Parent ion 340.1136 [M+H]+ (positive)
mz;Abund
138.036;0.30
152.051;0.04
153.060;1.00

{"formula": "C15H18FN3O3S", "precursor_ion": "C15H19FN3O3S+", "fragments": "152.051 C8H7FNO+", "rdbe": "8", "groups": "aniline nitrogen; sulfonamide; benzene ring; imidazole; aryl fluoride", "smiles": "CC(C)Cn1cnc(S(=O)(=O)N2CCOc3ccc(F)cc32)c1", "instrument": "Bruker timsTOF Pro 2", "collision_energy": "40 eV", "ccs": "172.4"}
